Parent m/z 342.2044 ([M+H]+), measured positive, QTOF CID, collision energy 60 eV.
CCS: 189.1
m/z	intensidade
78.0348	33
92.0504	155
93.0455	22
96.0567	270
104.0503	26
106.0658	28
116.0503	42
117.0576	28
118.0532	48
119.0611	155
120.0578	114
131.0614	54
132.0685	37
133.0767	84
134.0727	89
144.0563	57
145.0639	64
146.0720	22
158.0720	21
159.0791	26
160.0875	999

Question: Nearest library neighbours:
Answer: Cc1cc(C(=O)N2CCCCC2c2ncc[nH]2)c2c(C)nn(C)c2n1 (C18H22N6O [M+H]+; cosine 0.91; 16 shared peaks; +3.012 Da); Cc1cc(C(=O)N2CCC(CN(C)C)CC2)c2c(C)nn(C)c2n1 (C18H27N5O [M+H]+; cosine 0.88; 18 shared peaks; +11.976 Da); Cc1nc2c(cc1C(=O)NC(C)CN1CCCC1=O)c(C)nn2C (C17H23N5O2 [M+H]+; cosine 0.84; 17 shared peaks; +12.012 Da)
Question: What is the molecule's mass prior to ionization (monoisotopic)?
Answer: 341.1964
Question: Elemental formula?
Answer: C17H23N7O
Question: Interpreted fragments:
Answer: 160.0875 C9H10N3+; 119.0611 C7H7N2+; 96.0567 C4H6N3+
Question: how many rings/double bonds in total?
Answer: 10
Question: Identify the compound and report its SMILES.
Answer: n1(C)nc(C)c2c(C(=O)NCCc3nncn3C(C)C)cc(C)nc21
